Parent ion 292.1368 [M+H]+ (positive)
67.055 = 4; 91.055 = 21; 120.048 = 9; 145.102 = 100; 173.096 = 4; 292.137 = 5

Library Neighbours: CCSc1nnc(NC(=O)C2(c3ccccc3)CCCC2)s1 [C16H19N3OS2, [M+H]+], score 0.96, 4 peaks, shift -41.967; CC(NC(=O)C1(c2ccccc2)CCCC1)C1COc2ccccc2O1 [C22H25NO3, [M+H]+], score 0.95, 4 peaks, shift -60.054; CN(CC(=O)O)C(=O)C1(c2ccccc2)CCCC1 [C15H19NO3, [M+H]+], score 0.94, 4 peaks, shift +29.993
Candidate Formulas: C16H21NO2S (+0.8 ppm), C9H21N7S2 (-1.6 ppm), C13H19F2NO4 (+4.5 ppm), C16H18FNO3 (+8.4 ppm); 21 CHNOPSFCl formulas within 10 ppm
Formula: C16H21NO2S
Fragments: 173.096 C12H13O+, 145.102 C11H13+, 120.048 C4H10NOS+, 91.055 C7H7+, 67.055 C5H7+
Diagnostic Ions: 91.055 = benzyl/tropylium
Smiles: O=C(N1CCS(=O)CC1)C1(Cc2ccccc2)CCC1
Name: 4-(1-benzylcyclobutanecarbonyl)-1lambda4-thiomorpholin-1-one
Instrument: Bruker timsTOF Pro 2
Collision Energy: 20 eV
Ccs: 163.6
